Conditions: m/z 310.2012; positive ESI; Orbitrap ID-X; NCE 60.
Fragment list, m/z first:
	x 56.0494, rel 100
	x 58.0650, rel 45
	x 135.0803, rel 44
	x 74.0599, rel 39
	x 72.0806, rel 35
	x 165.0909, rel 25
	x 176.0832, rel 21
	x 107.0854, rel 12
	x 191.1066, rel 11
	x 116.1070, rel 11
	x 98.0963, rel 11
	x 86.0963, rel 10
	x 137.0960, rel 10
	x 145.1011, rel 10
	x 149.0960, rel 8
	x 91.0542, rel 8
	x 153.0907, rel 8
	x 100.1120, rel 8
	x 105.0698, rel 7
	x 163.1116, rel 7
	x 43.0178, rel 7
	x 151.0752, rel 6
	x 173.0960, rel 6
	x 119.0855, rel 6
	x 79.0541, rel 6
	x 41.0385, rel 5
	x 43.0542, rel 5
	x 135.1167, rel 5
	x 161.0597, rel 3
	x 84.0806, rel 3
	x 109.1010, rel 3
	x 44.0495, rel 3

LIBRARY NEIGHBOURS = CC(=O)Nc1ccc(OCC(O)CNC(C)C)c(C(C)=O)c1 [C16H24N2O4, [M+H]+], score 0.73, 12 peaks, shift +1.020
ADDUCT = [M+H]+
FORMULA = C17H27NO4
CLASS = Benzenoids > Phenol esters
NAME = Metipranolol
SMILES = CC(C)NCC(O)COc1cc(C)c(OC(C)=O)c(C)c1C
